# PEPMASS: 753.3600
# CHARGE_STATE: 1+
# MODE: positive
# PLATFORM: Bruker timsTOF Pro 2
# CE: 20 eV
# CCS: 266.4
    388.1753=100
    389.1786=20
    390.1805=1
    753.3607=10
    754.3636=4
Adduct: [2M+Na]+
Neutral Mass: 365.1852
Formula: C20H23N5O2
